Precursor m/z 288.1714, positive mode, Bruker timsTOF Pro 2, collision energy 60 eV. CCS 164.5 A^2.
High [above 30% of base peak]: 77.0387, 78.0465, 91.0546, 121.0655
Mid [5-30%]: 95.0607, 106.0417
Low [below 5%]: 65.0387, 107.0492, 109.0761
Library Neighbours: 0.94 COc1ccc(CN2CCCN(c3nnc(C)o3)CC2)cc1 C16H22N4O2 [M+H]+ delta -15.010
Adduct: [M+H]+
Candidate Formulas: C7H23FN7O2P (+2.2 ppm), C16H21N3O2 (+2.6 ppm), C11H22ClN7 (+5.6 ppm); 14 CHNOPSFCl formulas within 10 ppm
Formula: C16H21N3O2
Diagnostic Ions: 121.0655 = methoxybenzyl; 107.0492 = hydroxybenzyl; 91.0546 = benzyl/tropylium; 77.0387 = phenyl
Groups: amide, methoxy, benzene ring, pyrazole
Smiles: COc1ccc(CN(C)C(=O)CCc2cnn(C)c2)cc1
